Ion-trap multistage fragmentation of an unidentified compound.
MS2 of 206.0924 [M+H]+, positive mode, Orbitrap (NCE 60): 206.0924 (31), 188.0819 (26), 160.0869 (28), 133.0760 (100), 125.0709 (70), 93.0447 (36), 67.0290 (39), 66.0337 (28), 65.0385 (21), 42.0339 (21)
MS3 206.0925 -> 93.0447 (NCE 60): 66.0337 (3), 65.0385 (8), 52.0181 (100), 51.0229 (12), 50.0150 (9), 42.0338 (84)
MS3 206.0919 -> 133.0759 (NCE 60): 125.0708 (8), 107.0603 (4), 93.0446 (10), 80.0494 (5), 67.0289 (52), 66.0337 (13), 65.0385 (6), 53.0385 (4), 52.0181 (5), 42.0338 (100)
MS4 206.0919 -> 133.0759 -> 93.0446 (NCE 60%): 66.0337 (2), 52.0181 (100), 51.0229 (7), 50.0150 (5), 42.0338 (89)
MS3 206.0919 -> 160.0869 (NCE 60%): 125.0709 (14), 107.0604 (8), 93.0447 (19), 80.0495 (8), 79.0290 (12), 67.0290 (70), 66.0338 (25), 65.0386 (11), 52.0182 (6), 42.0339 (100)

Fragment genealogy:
C10H12N3O2+ -(CH2O2)-> C9H10N3+
Suggest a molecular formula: C10H11N3O2. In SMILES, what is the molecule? O=C(O)c1c(C)nn2c(C)cc(C)nc12.
